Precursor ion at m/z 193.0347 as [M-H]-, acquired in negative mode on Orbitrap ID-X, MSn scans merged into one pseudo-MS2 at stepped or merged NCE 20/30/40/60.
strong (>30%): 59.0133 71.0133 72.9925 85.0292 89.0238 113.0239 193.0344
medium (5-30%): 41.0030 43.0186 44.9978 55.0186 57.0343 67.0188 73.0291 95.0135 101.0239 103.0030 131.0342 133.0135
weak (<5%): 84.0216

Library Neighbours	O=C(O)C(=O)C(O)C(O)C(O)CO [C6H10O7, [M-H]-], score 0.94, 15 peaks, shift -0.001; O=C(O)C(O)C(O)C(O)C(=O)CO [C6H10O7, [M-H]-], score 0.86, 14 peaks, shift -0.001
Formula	C6H10O7
Fragments	113.0239 C5H5O3-; 85.0292 C4H5O2-; 72.9925 C2HO3-; 71.0133 C3H3O2-; 59.0133 C2H3O2-
Class	Carbohydrates and carbohydrate conjugates
Np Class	Carbohydrates / Saccharides / Monosaccharides
Smiles	O=C(O)C1OC(O)C(O)C(O)C1O
Name	D-GalA
Reported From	Solanum lycopersicum, Eremurus turkestanicus and 3 more
